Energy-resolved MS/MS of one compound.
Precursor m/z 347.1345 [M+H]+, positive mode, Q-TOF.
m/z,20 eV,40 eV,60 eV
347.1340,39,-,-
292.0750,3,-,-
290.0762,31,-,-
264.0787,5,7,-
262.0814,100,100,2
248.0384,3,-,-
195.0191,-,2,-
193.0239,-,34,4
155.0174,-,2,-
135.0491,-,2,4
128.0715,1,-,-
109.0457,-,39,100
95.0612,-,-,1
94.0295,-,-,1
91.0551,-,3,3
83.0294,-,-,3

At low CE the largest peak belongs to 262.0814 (C13H13FN3S+); by high CE, 109.0457 (C7H6F+) is largest.
MolecularFormula:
C17H19FN4OS
What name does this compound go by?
N-cyclopropyl-1-{5-[(4-fluorophenyl)methyl]-1,3,4-thiadiazol-2-yl}pyrrolidine-2-carboxamide
Which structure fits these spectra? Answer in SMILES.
c1(Cc2ccc(F)cc2)nnc(N2CCCC2C(=O)NC2CC2)s1
